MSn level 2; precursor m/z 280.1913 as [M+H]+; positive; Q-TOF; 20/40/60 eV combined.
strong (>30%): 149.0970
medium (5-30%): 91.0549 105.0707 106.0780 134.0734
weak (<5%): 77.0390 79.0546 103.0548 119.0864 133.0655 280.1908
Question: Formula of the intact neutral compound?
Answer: C16H25NO3
Question: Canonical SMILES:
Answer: COc1c(C)cc(CN2CC(OC)CC2CO)cc1C
Question: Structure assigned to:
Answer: [(2S,4S)-4-methoxy-1-[(4-methoxy-3,5-dimethylphenyl)methyl]pyrrolidin-2-yl]methanol
